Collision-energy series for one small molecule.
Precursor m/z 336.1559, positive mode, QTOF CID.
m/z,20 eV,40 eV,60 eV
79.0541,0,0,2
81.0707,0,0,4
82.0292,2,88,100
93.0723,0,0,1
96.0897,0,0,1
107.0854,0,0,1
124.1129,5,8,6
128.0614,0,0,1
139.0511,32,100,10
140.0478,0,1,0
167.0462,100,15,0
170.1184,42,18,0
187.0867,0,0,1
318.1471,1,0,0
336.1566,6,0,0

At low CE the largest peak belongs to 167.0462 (C7H7N2O3+); by high CE, 82.0292 (C4H4NO+) is largest.
Adduct:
[M+H]+
Fragmentation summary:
170.1184 C9H16NO2+; 167.0462 C7H7N2O3+; 139.0511 C6H7N2O2+; 82.0292 C4H4NO+
Determine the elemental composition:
C16H21N3O5
Identify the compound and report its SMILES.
Cn1c(=O)ccn(CC(=O)N2C(C(=O)O)CC3CCCCC32)c1=O
